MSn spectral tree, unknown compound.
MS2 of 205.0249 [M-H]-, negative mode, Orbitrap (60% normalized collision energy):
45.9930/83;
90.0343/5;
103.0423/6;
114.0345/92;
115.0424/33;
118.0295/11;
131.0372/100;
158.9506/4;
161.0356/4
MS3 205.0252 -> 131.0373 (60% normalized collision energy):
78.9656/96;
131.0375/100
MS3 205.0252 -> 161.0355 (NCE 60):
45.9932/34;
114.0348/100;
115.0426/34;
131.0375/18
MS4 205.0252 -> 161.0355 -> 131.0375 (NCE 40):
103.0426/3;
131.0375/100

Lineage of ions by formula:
C9H5N2O4- -(CNO3)-> C8H5NO-
C9H5N2O4- -(CO2)-> C8H5N2O2- -(NO)-> C8H5NO-
formula: C9H6N2O4
class: Indoles and derivatives / Indolecarboxylic acids and derivatives
smiles: c12[nH]c(C(=O)O)cc1cccc2[N+](=O)[O-]
name: 7-Nitroindole-2-carboxylic acid
